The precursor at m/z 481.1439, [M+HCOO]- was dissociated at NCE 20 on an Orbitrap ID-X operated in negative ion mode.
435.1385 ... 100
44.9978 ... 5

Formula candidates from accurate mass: C24H24N2O4S (0.0 ppm), C14H28ClF2N4O5P (+0.7 ppm), C21H25FN2O5S (-2.6 ppm), C15H24N4O11 (+3.5 ppm); 122 CHNOPSFCl formulas within 5 ppm
From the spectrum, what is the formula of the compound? C24H24N2O4S
Annotated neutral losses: CH2O2 (formic acid from the adduct) to 435.1385
Inferred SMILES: COc1ccc(-c2cc(C(=O)N3CCN(C(=O)c4cccc(O)c4)CC3)sc2C)cc1
